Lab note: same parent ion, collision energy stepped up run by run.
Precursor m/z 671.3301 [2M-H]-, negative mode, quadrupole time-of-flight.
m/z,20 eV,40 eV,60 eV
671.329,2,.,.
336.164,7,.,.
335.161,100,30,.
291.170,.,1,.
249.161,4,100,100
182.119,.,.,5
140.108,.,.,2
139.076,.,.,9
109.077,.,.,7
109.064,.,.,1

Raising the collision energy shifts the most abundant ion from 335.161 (C17H23N2O5-) to 249.161 (C14H21N2O2-).
fragments	335.161 C17H23N2O5-, 249.161 C14H21N2O2-
formula	C17H24N2O5
smiles	O=C(O)c1cc(C2CCN(C(=O)CCC3CCCCO3)CC2)no1
